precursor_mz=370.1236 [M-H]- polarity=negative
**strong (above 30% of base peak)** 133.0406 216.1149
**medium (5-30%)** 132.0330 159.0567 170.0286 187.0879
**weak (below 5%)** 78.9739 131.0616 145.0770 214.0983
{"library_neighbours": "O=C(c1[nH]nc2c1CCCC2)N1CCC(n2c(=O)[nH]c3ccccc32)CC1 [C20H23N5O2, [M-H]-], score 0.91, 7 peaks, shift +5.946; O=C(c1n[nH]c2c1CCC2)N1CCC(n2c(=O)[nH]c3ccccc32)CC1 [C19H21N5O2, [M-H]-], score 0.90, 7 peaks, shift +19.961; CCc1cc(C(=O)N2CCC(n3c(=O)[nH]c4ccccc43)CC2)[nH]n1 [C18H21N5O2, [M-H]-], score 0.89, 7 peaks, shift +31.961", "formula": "C19H21N3O3S", "fragments": "216.1149 C12H14N3O-, 187.0879 C11H11N2O-, 133.0406 C7H5N2O-", "smiles": "O=c1[nH]c2ccccc2n1C1CCN(S(=O)(=O)Cc2ccccc2)CC1", "instrument": "Bruker timsTOF Pro 2", "collision_energy": "40 eV", "ccs": "185.1"}
